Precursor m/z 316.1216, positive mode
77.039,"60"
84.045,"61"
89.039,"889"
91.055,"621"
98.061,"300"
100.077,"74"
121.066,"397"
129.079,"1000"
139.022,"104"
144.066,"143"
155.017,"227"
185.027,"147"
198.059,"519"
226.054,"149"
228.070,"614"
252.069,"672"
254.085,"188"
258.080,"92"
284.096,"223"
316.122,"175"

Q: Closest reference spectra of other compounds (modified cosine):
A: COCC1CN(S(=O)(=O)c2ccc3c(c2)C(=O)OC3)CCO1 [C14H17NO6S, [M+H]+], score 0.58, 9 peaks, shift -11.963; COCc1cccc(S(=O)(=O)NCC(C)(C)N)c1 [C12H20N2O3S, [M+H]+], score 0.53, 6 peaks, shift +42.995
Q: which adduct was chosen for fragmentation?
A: [M+H]+
Q: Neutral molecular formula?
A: C14H21NO5S
Q: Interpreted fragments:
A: 252.069 C12H14NO3S+, 129.079 C6H11NO2+, 89.039 C7H5+
Q: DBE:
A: 5
Q: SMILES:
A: COCc1cccc(S(=O)(=O)N2CCOC(COC)C2)c1
Q: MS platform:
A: Bruker timsTOF Pro 2
Q: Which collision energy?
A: 20/40/60 eV combined
Q: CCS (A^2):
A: 166.2
